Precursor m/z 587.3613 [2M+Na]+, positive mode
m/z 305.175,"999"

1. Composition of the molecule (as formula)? C14H23FN4O
2. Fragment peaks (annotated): 305.175 C14H23FN4NaO+
3. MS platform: Bruker timsTOF Pro 2
4. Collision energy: 20 eV
5. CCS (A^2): 267.2
